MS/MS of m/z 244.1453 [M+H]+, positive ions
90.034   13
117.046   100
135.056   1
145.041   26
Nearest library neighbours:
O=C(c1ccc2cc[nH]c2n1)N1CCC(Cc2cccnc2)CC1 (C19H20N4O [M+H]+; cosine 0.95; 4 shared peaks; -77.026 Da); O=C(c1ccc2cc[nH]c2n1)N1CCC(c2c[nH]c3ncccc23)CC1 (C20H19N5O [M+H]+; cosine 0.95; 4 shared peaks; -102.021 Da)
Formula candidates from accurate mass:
C11H18FN3O2 (-1.2 ppm), C14H17N3O (+3.5 ppm), C13H22ClNO (-4.0 ppm), C7H14FN9 (+9.9 ppm); 8 CHNOPSFCl formulas within 10 ppm
Candidate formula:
C14H17N3O
Best-matching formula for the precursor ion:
C14H18N3O+
Product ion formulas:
145.041 C8H5N2O+, 117.046 C7H5N2+, 90.034 C6H4N+
What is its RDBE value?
8
Resolved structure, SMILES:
CC1(C)CC1(C)NC(=O)c1cc2cccn2cn1
MS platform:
Bruker timsTOF Pro 2
Which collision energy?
40 eV
Collision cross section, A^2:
155.0
